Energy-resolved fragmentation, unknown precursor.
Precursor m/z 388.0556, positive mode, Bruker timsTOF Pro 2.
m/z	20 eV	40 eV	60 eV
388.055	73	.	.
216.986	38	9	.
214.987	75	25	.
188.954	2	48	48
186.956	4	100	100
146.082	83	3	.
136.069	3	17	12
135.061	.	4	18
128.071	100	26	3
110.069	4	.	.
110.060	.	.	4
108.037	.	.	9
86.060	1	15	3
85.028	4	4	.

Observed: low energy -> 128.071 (C6H10NO2+) base peak; high energy -> 186.956 (C7H5BrF+) base peak.
adduct	[M+H]+
fragments	214.987 C9H9BrF+, 186.956 C7H5BrF+, 146.082 C6H12NO3+, 136.069 C9H9F+, 135.061 C9H8F+, 128.071 C6H10NO2+, 86.060 C4H8NO+
formula	C16H19BrFNO4
smiles	CC(Cc1ccc(F)c(Br)c1)C(=O)N1CCOC(CC(=O)O)C1
